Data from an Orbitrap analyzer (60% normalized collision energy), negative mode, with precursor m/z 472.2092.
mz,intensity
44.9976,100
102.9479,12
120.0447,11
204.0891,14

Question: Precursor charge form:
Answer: [M+HCOO]-
Question: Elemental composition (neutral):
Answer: C23H29N3O5
Question: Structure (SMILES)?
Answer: c1cc(OCC)ccc1N1CC(CNC(=O)NCc2ccc(OC)c(OC)c2)CC1=O
